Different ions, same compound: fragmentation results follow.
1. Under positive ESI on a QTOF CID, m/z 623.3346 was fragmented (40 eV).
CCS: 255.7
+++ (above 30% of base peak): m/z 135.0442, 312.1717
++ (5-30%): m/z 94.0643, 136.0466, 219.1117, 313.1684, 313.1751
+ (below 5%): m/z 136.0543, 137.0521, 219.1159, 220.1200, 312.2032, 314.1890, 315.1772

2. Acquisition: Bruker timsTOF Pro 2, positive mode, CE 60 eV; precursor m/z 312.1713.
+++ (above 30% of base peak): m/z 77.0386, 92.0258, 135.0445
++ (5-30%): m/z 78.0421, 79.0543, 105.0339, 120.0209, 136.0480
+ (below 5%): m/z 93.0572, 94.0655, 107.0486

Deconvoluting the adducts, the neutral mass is 311.1637 from 623.3346 as [2M+H]+; 311.1640 from 312.1713 as [M+H]+.
Composition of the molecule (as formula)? C18H21N3O2. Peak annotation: from the [M+H]+ precursor, 135.0445 C8H7O2+, 105.0339 C7H5O+, 94.0655 C6H8N+, 79.0543 C6H7+, 77.0386 C6H5+. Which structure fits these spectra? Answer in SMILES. c1cccc(C(=O)N2CCN(Cc3cccnc3)CC2)c1OC.
